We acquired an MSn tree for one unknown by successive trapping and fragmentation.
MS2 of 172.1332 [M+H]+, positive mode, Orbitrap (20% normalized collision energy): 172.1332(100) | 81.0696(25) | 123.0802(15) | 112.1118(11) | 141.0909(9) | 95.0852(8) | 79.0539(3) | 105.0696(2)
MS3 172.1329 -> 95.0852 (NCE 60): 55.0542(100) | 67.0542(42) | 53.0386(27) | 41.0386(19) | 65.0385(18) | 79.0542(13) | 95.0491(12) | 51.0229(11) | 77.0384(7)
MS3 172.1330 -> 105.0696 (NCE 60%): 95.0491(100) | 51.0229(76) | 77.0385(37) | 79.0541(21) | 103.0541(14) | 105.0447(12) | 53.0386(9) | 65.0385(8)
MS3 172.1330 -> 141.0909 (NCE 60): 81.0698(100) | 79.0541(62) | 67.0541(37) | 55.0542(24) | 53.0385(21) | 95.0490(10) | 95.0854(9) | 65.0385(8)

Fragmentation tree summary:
C9H18NO2+ -(C2H7NO2)-> C7H11+
C9H18NO2+ -(CH9NO2)-> C8H9+
C9H18NO2+ -(CH5N)-> C8H13O2+
Question: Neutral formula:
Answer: C9H17NO2
Question: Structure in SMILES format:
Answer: C1CCCC(CC(=O)O)(NC)C1
